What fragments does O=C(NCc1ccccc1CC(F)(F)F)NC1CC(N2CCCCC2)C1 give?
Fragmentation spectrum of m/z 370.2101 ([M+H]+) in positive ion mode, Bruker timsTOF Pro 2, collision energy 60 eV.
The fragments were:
m/z:
69.0702,70.0650,82.0655,84.0808,86.0961,108.0811,110.0970,112.1131,122.0967,123.0611,133.0453,136.1125,138.1283,153.0514,173.0577,181.1338
Abundance:
3,58,5,27,13,4,7,7,2,2,82,4,100,65,31,14
CCS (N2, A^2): 190.8
